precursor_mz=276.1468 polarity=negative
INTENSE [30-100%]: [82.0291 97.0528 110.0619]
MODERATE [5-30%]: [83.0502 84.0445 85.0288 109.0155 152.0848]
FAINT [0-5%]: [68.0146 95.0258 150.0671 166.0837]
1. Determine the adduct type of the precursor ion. [M-H]-
2. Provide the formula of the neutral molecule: C13H19N5O2
3. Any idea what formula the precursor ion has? C13H18N5O2-
4. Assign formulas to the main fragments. 110.0619 C6H8NO-, 97.0528 C3H5N4-, 82.0291 C4H4NO-
5. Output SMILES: Cn1ncnc1NC(=O)C1CCCN(C(=O)C2CC2)C1
6. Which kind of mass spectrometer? Bruker timsTOF Pro 2
7. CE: 60 eV
8. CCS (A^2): 168.1
